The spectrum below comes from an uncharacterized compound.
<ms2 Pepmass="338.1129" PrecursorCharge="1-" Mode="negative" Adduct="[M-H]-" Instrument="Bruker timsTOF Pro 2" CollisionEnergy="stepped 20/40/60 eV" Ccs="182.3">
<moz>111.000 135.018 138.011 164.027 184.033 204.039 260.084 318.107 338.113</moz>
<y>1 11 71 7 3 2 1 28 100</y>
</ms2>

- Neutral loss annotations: FH (hydrogen fluoride) to 318.107
- Chemical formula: C16H16F3N3O2
- Translate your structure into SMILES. O=C(NC1CC(CO)(c2ccccc2)C1)c1nc[nH]c1C(F)(F)F
